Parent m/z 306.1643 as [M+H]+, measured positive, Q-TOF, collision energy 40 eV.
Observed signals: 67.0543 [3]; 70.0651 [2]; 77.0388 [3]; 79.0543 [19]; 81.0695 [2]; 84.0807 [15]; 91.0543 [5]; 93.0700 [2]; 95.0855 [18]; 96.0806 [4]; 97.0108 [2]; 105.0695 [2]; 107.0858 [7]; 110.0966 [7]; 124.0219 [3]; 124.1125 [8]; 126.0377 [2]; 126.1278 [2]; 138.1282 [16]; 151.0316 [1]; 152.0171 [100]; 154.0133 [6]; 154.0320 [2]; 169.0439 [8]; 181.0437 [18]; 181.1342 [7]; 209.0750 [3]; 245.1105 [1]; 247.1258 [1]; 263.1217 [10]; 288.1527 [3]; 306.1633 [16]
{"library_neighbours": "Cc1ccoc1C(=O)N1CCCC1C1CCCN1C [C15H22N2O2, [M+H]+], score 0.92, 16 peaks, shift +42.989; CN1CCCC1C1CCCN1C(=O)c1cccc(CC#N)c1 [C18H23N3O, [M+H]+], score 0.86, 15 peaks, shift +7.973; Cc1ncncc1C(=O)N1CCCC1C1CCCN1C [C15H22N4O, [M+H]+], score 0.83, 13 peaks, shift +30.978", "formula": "C16H23N3OS", "smiles": "N1(C)CCCC1C1CCCN1C(=O)c1csc(C2CC2)n1"}
